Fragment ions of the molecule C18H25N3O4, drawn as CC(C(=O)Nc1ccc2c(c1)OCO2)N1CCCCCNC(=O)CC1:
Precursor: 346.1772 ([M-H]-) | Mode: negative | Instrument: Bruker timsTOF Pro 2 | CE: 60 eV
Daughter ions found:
78.035 | 13 C5H4N-
93.034 | 9 C6H5O-
95.014 | 5
106.030 | 36 C6H4NO-
107.038 | 51 C6H5NO-
108.046 | 39 C6H6NO-
118.030 | 37 C7H4NO-
119.048 | 4
134.025 | 100 C7H4NO2-
136.041 | 9 C7H6NO2-
160.039 | 11
161.048 | 5 C9H7NO2-
162.022 | 3 C8H4NO3-
162.055 | 3 C9H8NO2-
Collision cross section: 182.9
